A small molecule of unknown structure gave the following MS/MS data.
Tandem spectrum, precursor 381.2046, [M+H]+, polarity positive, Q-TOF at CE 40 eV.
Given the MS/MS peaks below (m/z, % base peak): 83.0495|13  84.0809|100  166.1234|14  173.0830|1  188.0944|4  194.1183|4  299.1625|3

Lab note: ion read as [M+H]+, so M = 381.2046 - 1.0073 = 380.1973 Da.
Candidate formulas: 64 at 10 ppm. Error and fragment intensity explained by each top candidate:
C17H25FN6O3 +0.3 ppm, 100%
C18H29N4O3P -1.1 ppm, 100%
C19H29ClN4O2 -1.5 ppm, 100%
C20H24N6O2 +3.3 ppm, 100%
Tied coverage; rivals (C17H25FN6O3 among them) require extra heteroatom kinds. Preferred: C20H24N6O2, +3.3 ppm, RDBE 12.
Diagnostic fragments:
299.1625 C15H19N6O+, loss of C5H6O
188.0944 C9H10N5+, loss of C11H15NO2
166.1234 C10H16NO+, loss of C10H9N5O
84.0809 C5H10N+, loss of C15H15N5O2; tetrahydropyridinium (piperidine type)
83.0495 C5H7O+, loss of C15H18N6O
Structural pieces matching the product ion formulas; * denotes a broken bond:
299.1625 *N1CCCCC1c1nc(-c2cnn3c(C)cc(C)nc23)no1
166.1234 *C1CCCCN1C(=O)C1CC1C
84.0809 *C1CCCCN1*
83.0495 *C(=O)C1CC1C
The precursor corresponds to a C20H24N6O2 species with structure Cc1cc(C)n2ncc(-c3noc(C4CCCCN4C(=O)C4CC4C)n3)c2n1.
